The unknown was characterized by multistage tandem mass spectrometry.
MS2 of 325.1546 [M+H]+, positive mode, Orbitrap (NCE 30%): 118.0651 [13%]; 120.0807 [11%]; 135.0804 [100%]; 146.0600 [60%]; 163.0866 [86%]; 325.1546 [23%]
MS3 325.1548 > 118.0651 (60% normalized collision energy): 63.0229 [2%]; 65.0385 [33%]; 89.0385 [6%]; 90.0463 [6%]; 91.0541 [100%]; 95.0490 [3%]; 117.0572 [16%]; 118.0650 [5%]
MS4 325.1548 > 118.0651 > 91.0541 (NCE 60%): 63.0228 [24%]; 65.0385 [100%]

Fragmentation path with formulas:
C19H21N2O3+ -(C11H13NO3)-> C8H8N+ -(CHN)-> C7H7+
formula	C19H20N2O3
name	2-(3-methoxy-4-methylphenyl)-N-(1-oxo-1,2,3,4-tetrahydroisoquinolin-5-yl)acetamide
smiles	COc1cc(CC(=O)Nc2cccc3c2CCNC3=O)ccc1C
